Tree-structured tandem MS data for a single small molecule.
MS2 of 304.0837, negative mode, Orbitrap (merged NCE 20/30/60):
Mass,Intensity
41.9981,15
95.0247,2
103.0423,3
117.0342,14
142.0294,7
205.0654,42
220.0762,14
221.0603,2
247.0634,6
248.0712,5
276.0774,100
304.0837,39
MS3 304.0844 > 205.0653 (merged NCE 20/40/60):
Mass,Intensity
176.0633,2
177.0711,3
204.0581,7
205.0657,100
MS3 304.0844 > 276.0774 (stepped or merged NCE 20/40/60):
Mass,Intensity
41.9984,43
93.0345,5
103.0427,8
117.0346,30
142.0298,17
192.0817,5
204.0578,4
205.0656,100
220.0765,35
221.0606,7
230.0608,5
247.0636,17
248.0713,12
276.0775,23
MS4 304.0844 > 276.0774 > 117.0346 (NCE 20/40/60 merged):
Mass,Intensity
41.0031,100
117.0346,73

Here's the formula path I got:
C16H10N5O2- -(N2)-> C16H10N3O2- -(C8H5N3O)-> C8H5O-
ADDUCT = [M-H]-
FORMULA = C16H11N5O2
NAME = N-[3-(1H-1,2,3,4-tetrazol-5-yl)phenyl]-1-benzofuran-2-carboxamide
SMILES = O=C(Nc1cccc(-c2nn[nH]n2)c1)c1cc2ccccc2o1
